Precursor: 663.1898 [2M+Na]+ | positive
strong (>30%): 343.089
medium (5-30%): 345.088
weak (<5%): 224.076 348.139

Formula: C16H17FN2O2S
MS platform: Bruker timsTOF Pro 2
Energy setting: stepped 20/40/60 eV
CCS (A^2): 241.9
